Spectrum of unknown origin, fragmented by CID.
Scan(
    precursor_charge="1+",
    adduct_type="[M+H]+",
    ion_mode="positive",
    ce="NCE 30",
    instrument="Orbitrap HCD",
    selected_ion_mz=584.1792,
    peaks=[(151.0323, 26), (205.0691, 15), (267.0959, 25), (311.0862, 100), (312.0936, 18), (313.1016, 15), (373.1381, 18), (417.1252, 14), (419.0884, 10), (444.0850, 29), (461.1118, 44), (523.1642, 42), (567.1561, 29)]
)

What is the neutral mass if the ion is [M+H]+? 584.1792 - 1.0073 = 583.1719 Da.
336 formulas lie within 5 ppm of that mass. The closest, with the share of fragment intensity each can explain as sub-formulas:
C27H32ClF2N3O5S 0.0 ppm, 89%
C19H28ClF2N9O8 +0.3 ppm, 90%
C18H28F2N9O9P +0.6 ppm, 92%
C31H29N5O3S2 +1.3 ppm, 92%
Coverage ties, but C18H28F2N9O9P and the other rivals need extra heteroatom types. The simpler C31H29N5O3S2 is right (+1.3 ppm; RDBE 20).
How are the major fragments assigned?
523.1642 C30H27N4OS2+, loss of CH3NO2
461.1118 C24H21N4O2S2+, loss of C7H9NO
444.0850 C24H18N3O2S2+, loss of C7H12N2O
417.1252 C24H21N2O3S+, loss of C7H9N3S
373.1381 C23H21N2OS+, loss of C8H9N3O2S
267.0959 C16H15N2S+, loss of C15H15N3O3S
151.0323 C7H7N2S+, loss of C24H23N3O3S
For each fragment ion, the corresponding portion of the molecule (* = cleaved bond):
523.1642 *Cc1ccc(OCCCc2sc(-c3ccc4c(c3)C(=NNc3nc5ccccc5s3)CCC4)nc2*)cc1
461.1118 *CCCc1sc(-c2ccc3c(c2)C(=NNc2nc4ccccc4s2)CCC3)nc1C(=O)O
417.1252 *Cc1ccc(OCCCc2sc(-c3ccc4c(c3)C(=N*)CCC4)nc2C(=O)O)cc1
151.0323 *Nc1nc2ccccc2s1
Match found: C31H29N5O3S2 / C1CCc2ccc(-c3nc(C(=O)O)c(CCCOc4ccc(CN)cc4)s3)cc2C1=NNc1nc2ccccc2s1
